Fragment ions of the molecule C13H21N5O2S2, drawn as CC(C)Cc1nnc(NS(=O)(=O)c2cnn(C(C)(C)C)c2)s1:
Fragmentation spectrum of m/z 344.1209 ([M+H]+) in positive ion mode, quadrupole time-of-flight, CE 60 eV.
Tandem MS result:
>30%:
130.9919	114.9969
5-30%:
158.0756	83.0251	115.0205	75.0022	142.0440	157.0675
<5%:
116.0534	101.0426	141.0482	87.9860	116.0282
